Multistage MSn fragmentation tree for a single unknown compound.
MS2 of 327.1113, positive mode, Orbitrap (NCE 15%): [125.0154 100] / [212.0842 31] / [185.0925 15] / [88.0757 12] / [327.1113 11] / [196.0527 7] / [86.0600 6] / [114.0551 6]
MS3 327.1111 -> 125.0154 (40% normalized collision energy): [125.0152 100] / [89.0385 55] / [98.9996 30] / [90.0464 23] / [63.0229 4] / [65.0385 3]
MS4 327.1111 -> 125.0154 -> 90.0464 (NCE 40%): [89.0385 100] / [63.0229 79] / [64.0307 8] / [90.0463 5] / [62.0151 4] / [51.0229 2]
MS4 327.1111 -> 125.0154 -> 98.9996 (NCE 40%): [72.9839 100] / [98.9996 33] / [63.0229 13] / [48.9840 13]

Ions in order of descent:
C15H20ClN2O4+ -(C8H14N2O4)-> C7H6Cl+ -(Cl)-> C7H6+
C15H20ClN2O4+ -(C8H14N2O4)-> C7H6Cl+ -(C2H2)-> C5H4Cl+
adduct: [M+H]+
formula: C15H19ClN2O4
smiles: O=C(O)CCN(Cc1ccc(Cl)cc1)C(=O)N1CCOCC1
